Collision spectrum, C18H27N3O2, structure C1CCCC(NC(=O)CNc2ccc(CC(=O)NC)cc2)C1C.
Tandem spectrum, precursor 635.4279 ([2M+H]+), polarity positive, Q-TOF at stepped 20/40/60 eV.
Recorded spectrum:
(318.218 : 100)|(287.176 : 4)|(259.180 : 7)|(222.125 : 12)|(177.103 : 50)|(114.128 : 13)|(97.102 : 3)
